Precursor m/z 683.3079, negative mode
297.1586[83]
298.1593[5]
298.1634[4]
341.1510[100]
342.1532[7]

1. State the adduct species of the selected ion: [2M-H]-
2. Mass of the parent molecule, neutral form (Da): 342.1580
3. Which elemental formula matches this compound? C19H22N2O4
4. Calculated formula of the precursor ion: C38H43N4O8-
5. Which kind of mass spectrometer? Bruker timsTOF Pro 2
6. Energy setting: 20 eV
7. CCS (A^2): 261.8
